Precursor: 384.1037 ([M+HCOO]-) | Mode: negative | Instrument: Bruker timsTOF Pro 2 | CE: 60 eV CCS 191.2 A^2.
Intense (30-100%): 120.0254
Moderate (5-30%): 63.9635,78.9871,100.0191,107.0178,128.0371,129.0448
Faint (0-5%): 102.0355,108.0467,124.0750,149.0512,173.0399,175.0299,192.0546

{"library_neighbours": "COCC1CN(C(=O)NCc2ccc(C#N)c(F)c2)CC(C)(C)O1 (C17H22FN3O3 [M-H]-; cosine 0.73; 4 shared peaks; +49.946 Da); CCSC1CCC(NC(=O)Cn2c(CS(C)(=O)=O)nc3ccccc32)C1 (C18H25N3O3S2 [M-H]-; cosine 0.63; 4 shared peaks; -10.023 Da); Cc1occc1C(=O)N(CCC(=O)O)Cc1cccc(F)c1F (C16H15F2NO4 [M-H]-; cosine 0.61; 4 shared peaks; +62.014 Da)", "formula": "C15H18FN3O3S", "smiles": "C1CC(NC(=O)NCc2ccc(C#N)c(F)c2)CS(=O)(=O)C1C", "name": "1-[(4-cyano-3-fluorophenyl)methyl]-3-(6-methyl-1,1-dioxo-1lambda6-thian-3-yl)urea"}
